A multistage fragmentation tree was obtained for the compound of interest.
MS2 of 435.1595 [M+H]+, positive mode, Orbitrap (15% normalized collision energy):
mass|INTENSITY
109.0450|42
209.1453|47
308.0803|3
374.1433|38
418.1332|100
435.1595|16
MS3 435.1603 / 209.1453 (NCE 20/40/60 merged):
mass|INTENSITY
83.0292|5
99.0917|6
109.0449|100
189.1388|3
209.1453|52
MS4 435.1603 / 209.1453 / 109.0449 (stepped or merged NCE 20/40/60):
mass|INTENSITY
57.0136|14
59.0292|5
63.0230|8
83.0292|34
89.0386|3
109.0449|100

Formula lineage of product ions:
C21H25ClFN4O3+, minus C9H7ClN2O3 gives C12H18FN2+, minus C5H12N2 gives C7H6F+
What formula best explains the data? C21H24ClFN4O3
Structure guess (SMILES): CC1CN(Cc2ccc(F)cc2)CCN1C(=O)COc1ccc(Cl)cc1NC(N)=O
